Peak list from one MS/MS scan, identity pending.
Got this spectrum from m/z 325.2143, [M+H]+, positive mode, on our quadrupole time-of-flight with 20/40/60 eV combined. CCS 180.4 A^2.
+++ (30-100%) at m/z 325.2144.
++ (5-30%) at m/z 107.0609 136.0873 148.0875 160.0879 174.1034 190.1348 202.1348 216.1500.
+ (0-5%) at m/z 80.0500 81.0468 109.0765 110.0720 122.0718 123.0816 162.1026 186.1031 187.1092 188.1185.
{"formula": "C18H24N6", "groups": "pyrrolidine", "smiles": "Cc1cnc(C)c(N2CC(c3nc(C4CC4)n[nH]3)C(C3CC3)C2)n1"}
